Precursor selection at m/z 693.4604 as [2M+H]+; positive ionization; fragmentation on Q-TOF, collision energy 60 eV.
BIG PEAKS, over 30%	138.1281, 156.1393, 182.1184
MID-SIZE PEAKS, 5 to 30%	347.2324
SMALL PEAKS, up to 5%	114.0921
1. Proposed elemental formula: C20H30N2O3
2. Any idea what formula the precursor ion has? C40H61N4O6+
3. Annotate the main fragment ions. 347.2324 C20H31N2O3+; 182.1184 C10H16NO2+; 156.1393 C9H18NO+; 138.1281 C9H16N+
4. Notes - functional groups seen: methoxy; urea; benzene ring; piperidine
5. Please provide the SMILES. c1ccc(OC)cc1CCCNC(=O)N1CCC(C2CCCO2)CC1
